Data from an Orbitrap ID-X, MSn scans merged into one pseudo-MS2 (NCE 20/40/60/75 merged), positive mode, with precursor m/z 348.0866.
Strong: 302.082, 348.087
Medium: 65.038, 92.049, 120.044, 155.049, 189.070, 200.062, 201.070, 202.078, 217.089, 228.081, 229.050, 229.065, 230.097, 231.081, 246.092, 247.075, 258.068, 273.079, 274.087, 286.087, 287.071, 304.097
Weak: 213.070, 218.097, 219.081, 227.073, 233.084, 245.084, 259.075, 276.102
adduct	[M+H]+
candidate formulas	C20H13NO5 (-0.1 ppm), C10H11F2N7O5 (+1.0 ppm), C11H18ClF3N3O2P (+4.6 ppm); 49 CHNOPSFCl formulas within 5 ppm
formula	C20H13NO5
precursor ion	C20H14NO5+
name	6-Aminofluorescein
smiles	Nc1ccc2c(c1)C1(OC2=O)c2ccc(O)cc2Oc2cc(O)ccc21
